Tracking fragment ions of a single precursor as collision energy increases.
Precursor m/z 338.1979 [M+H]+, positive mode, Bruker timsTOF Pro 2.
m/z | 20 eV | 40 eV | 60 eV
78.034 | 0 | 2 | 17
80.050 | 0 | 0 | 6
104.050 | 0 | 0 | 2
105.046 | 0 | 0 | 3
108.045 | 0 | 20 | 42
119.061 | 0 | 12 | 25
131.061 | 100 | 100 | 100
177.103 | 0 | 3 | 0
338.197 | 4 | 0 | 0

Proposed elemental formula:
C19H23N5O
Please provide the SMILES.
Cn1cccc1C(=O)NC1CCN(Cc2cnc3ccccn23)CC1
Chemical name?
N-[1-({imidazo[1,2-a]pyridin-3-yl}methyl)piperidin-4-yl]-1-methyl-1H-pyrrole-2-carboxamide
